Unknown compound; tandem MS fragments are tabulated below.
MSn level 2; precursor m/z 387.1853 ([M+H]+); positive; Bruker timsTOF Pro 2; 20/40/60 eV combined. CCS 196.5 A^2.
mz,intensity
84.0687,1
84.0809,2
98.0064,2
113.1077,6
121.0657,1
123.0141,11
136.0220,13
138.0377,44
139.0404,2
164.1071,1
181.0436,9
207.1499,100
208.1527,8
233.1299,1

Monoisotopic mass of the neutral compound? 386.1776
So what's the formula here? C20H26N4O2S
Total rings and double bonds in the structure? 10
Proposed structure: C1CC1C(NC(=O)N1CCN(CCOc2ccccc2)CC1)c1nccs1
